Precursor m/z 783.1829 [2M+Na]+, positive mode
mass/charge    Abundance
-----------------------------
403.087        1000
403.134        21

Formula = C16H20N4O3S2
Instrument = Bruker timsTOF Pro 2
Collision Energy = 20/40/60 eV combined
Ccs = 262.3
